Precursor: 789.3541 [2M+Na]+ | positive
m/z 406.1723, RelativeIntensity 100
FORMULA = C19H24F3N3O2
INSTRUMENT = Bruker timsTOF Pro 2
COLLISION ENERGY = 40 eV
CCS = 258.4
